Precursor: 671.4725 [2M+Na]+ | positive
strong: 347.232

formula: C18H32N2O3
instrument: Bruker timsTOF Pro 2
collision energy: 40 eV
ccs: 261.5
